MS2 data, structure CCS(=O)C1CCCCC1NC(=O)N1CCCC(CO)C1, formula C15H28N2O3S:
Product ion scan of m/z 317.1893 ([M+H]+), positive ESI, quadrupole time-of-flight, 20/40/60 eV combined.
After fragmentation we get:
77.0387 25 C6H5+
79.0544 122 C6H7+
80.0496 32 C5H6N+
81.0701 330 C6H9+
98.0966 117 C6H12N+
116.1074 999 C6H14NO+
124.0760 101 C7H10NO+
202.0902 336 C9H16NO2S+
204.0876 21
317.1900 205 C15H29N2O3S+
